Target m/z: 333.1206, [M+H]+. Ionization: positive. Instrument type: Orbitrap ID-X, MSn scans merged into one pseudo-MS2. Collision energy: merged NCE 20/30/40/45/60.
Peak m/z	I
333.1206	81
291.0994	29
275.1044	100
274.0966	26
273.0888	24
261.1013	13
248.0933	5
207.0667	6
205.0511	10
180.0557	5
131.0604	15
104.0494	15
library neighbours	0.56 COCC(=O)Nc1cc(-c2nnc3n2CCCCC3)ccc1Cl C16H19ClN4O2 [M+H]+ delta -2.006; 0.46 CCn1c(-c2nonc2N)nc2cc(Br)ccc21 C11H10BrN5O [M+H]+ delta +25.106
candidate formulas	C16H12N8O (-0.3 ppm), C9H22Cl2N6O3 (+0.8 ppm), C13H18F2N4O2S (+4.4 ppm); 34 CHNOPSFCl formulas within 5 ppm
formula	C16H12N8O
rdbe	15
groups	benzene ring; pyridine; imidazole
smiles	Cc1nc2ccc(-n3c(-c4nonc4N)nc4cnccc43)cc2[nH]1
